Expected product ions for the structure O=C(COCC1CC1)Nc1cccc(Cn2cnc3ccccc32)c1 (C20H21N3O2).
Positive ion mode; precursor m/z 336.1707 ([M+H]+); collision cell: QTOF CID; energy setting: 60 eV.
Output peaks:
-----
77.040   53 <C6H5+>
79.055   40 <C6H7+>
91.055   100 <C7H7+>
93.058   34 <C6H7N+>
103.055   31
105.071   22
106.066   67 <C7H8N+>
108.082   15 <C7H10N+>
117.058   16 <C8H7N+>
118.066   42 <C8H8N+>
119.070   22
120.082   38 <C8H10N+>
130.066   27 <C9H8N+>
131.062   21 <C8H7N2+>
133.053   19 <C8H7NO+>
134.061   65 <C8H8NO+>
-----
CCS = 189.3
